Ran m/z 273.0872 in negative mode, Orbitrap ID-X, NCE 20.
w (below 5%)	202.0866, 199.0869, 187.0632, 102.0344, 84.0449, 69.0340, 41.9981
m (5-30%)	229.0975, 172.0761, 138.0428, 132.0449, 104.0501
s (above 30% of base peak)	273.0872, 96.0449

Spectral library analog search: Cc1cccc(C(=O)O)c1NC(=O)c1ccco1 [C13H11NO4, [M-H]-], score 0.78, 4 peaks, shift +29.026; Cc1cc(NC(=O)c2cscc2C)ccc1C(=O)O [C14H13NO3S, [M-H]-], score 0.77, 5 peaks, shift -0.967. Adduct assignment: [M-H]-. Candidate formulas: C15H15FN2S (+1.7 ppm), C14H14N2O4 (-3.2 ppm), C7H19FN4O2S2 (+4.1 ppm); 14 CHNOPSFCl formulas within 5 ppm. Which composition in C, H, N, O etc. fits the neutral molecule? C14H14N2O4. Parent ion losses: CO2 (carbon dioxide) to 229.0975. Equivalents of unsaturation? 9. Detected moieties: carboxylic acid; amide; benzene ring. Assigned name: 3-{[(3,5-dimethyl-1,2-oxazol-4-yl)formamido]methyl}benzoic acid. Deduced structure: Cc1noc(C)c1C(=O)NCc1cccc(C(=O)O)c1.
